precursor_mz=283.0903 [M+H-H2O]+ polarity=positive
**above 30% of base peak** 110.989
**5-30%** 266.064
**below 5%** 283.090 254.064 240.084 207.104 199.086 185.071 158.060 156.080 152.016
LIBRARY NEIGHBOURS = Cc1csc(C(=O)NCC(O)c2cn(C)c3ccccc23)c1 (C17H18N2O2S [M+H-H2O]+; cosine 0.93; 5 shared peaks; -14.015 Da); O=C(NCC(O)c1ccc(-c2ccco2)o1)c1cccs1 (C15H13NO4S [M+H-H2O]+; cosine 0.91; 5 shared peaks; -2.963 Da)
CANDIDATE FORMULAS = C24H12 (-1.0 ppm), C16H16N2O2S (+1.1 ppm), C9H16N8S2 (-1.2 ppm), C13H14F6O (-4.3 ppm); 24 CHNOPSFCl formulas within 5 ppm
FORMULA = C16H16N2O2S
NEUTRAL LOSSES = H3N (ammonia) to 266.064
SMILES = Cn1ccc2cc(C(O)CNC(=O)c3ccsc3)ccc21
INSTRUMENT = Orbitrap ID-X
COLLISION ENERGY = NCE 30
